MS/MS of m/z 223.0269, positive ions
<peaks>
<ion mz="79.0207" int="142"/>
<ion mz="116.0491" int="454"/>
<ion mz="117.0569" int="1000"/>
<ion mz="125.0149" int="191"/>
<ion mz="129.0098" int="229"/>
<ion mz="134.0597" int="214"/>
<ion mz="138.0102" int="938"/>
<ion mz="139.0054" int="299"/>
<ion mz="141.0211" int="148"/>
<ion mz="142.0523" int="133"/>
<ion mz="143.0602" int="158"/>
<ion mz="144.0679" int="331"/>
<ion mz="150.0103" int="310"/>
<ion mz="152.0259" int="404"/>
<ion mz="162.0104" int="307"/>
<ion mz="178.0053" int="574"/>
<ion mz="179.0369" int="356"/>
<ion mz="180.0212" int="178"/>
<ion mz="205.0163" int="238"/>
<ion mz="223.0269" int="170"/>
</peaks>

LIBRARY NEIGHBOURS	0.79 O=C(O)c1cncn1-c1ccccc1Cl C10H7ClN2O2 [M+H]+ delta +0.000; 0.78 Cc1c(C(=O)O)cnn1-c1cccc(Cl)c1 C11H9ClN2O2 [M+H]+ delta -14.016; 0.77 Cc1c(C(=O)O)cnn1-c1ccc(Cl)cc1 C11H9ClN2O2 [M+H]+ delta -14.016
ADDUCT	[M+H]+
FORMULA	C10H7ClN2O2
PRECURSOR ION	C10H8ClN2O2+
FRAGMENTS	205.0163 C10H6ClN2O+; 179.0369 C9H8ClN2+; 162.0104 C9H5ClN+; 144.0679 C9H8N2+; 125.0149 C7H6Cl+
INSTRUMENT	Orbitrap ID-X
COLLISION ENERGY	NCE 45
